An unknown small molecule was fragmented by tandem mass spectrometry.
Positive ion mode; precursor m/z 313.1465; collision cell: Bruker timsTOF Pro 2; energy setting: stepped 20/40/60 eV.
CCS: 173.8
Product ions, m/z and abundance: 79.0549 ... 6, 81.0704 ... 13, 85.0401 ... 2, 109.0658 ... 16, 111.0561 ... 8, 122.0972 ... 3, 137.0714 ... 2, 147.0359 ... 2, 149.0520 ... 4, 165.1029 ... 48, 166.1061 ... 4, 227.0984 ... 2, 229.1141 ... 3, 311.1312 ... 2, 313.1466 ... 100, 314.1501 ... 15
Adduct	[M+H]+
Formula	C17H17FN4O
Smiles	Cc1nnc(C23CCCC2CN(c2ccc(C#N)cc2F)C3)o1
